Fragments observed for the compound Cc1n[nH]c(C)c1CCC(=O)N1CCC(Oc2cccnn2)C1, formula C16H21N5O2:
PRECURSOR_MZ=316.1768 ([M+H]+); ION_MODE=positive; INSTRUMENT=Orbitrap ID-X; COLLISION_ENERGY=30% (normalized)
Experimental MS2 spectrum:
70.0650, 1.00 (C4H8N+) / 97.0396, 0.07 (C4H5N2O+) / 109.0760, 0.24 (C6H9N2+) / 149.0710, 0.05 (C8H9N2O+) / 151.0866, 0.82 (C8H11N2O+) / 166.0976, 0.03 (C8H12N3O+) / 220.1447, 0.20 (C12H18N3O+) / 316.1769, 0.04 (C16H22N5O2+)
